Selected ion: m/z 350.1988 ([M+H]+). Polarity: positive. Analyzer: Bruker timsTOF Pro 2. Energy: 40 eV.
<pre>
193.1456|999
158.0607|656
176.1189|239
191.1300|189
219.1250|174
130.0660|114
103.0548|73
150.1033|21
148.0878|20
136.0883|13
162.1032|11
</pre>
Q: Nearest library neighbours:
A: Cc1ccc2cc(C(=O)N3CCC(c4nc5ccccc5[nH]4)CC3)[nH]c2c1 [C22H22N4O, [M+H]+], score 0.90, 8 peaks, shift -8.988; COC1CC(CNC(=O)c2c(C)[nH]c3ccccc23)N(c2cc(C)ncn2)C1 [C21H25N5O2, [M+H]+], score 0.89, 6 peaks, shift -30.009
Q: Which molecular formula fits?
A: C20H23N5O
Q: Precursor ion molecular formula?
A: C20H24N5O+
Q: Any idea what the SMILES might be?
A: Cc1ccc2cc(C(=O)N3CCC(c4n[nH]c(C5CC5)n4)CC3)[nH]c2c1
Q: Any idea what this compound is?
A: 2-[4-(5-cyclopropyl-1H-1,2,4-triazol-3-yl)piperidine-1-carbonyl]-6-methyl-1H-indole
